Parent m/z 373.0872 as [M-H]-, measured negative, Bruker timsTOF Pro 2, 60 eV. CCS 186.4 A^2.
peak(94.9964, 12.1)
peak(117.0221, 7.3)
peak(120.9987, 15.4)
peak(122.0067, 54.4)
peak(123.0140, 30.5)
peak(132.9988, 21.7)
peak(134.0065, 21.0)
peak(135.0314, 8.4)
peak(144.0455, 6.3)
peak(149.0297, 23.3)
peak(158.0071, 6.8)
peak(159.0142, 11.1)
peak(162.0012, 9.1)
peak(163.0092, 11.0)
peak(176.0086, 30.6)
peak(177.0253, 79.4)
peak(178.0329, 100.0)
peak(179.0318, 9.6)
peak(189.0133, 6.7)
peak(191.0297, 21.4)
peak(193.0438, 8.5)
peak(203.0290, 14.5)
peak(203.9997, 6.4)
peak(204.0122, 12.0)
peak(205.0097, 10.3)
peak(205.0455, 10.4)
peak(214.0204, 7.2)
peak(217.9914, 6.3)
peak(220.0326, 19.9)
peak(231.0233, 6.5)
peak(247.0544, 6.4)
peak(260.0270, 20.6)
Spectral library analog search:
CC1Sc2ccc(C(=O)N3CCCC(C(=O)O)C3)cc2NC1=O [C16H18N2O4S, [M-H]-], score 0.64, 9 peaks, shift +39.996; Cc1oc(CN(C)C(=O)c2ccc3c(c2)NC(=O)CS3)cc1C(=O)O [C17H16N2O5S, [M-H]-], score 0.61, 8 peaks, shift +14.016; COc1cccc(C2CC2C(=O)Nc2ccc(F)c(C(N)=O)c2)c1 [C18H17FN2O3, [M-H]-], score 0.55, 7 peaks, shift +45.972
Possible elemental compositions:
C18H18N2O5S (+2.2 ppm), C14H22F3O4PS (+4.3 ppm), C19H11FN6O2 (+4.6 ppm), C13H22ClF2N2O4P (-7.8 ppm); 149 CHNOPSFCl formulas within 10 ppm
Give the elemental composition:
C18H18N2O5S
Single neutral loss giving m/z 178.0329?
C9H9NO4
What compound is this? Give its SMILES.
CC1Sc2ccc(C(=O)N(C)Cc3cc(C(=O)O)c(C)o3)cc2NC1=O
